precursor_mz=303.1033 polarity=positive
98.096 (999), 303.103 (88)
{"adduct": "[M+H]+", "candidate_formulas": "C8H9F3N10 (-1.2 ppm), C14H20Cl2N2O (+2.5 ppm), C7H13F3N6O4 (+3.3 ppm), C12H16ClFN4O2 (+4.8 ppm); 27 CHNOPSFCl formulas within 5 ppm", "formula": "C14H20Cl2N2O", "smiles": "C1CC(CNCc2cc(Cl)cc(Cl)c2OC)CCN1", "name": "1-(3,5-dichloro-2-methoxyphenyl)-N-(piperidin-4-ylmethyl)methanamine", "instrument": "Orbitrap ID-X", "collision_energy": "NCE 20%"}
